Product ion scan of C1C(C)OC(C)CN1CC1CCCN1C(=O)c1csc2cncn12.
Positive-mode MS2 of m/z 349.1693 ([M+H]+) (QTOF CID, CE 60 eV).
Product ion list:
strong (>30%): 123.002 150.997
medium (5-30%): 82.065 84.081 92.050 93.057 95.990 97.088 121.076 136.076 164.029 234.070
Ion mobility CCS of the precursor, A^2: 187.6
